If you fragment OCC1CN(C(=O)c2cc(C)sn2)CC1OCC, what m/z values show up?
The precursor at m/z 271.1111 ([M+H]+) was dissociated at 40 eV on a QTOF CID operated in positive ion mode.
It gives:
126.0013 / 1.00 [C5H4NOS+]
98.0065 / 0.62 [C4H4NS+]
70.9958 / 0.06
82.0659 / 0.04 [C5H8N+]
83.0499 / 0.04 [C5H7O+]
69.9754 / 0.02
Ion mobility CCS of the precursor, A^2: 160.7
